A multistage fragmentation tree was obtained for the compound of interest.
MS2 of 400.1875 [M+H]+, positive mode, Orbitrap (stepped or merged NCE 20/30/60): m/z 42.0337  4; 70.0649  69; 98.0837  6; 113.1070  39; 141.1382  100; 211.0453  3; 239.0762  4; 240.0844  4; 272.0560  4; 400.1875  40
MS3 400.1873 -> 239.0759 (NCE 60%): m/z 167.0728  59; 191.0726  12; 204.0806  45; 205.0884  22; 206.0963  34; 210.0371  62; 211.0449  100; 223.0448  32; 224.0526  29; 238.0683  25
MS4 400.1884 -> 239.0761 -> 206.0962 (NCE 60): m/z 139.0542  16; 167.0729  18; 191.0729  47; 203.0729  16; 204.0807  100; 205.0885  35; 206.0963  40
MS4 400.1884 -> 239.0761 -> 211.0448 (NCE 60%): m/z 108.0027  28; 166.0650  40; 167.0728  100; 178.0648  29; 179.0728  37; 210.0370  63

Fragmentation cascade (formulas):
C22H30N3S2+ -(C7H17N2S)-> C15H13NS+ -(HS)-> C15H12N+
C22H30N3S2+ -(C7H17N2S)-> C15H13NS+ -(C2H4)-> C13H9NS+
1. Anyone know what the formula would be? C22H29N3S2
2. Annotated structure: C(CN1CCN(C)CC1)CN1c2ccccc2Sc2ccc(SCC)cc21
3. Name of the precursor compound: thiethylperazine
